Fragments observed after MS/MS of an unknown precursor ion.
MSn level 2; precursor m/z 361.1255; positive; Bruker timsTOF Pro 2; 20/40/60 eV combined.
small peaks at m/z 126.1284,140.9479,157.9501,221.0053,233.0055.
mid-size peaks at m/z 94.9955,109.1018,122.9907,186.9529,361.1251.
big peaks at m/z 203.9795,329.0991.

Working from [M+H]+: M = 361.1255 - 1.0073 = 360.1182 Da.
Tolerance 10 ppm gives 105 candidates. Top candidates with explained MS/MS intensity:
C15H24N2O4S2 +1.3 ppm, 99%
C17H23Cl2FN2O +3.0 ppm, 90%
C16H23ClFN2O2P +3.5 ppm, 90%
C10H25ClN6O2S2 +3.7 ppm, 93%
C15H24N2O4S2 is favoured by the fragmentation data (+1.3 ppm; RDBE 5).
Annotated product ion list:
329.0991 C14H21N2O3S2+, loss of methanol (CH4O)
203.9795 C6H6NO3S2+, loss of C9H19NO
186.9529 C6H3O3S2+, loss of C9H22N2O
122.9907 C6H3OS+, loss of C9H22N2O3S
109.1018 C8H13+, loss of C7H12N2O4S2
Bond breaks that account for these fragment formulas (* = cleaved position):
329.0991 *CC1(CCC)CCCN1C(=O)c1sc(S(N)(=O)=O)cc1C
203.9795 *C(=O)c1sc(S(N)(=O)=O)cc1C
186.9529 *C(=O)c1sc(S(*)(=O)=O)cc1C
122.9907 *C(=O)c1sc(*)cc1C
Conclusion: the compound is CCCC1(COC)CCCN1C(=O)c1sc(S(N)(=O)=O)cc1C, formula C15H24N2O4S2.
